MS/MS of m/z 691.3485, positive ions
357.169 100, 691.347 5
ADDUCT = [2M+Na]+
NEUTRAL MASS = 334.1794
FORMULA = C20H22N4O
PRECURSOR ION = C40H44N8NaO2+
FRAGMENTS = 357.169 C20H22N4NaO+
INSTRUMENT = Bruker timsTOF Pro 2
COLLISION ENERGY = 20 eV
CCS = 250.4
